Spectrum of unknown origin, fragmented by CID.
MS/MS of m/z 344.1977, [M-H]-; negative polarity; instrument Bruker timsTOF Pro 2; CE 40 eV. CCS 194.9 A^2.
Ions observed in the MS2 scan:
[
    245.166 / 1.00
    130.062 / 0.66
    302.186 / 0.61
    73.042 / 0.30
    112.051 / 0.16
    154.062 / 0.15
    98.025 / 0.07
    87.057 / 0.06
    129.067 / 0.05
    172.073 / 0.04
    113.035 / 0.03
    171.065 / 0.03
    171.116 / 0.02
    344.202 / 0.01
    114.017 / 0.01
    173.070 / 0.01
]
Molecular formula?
C19H27N3O3
Canonical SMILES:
CC(=O)NCC(=O)NCC(=O)NC1CC(C)(C)CCc2ccccc21
Q: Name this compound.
N-[({7,7-dimethyl-6,7,8,9-tetrahydro-5H-benzo[7]annulen-5-yl}carbamoyl)methyl]-2-acetamidoacetamide
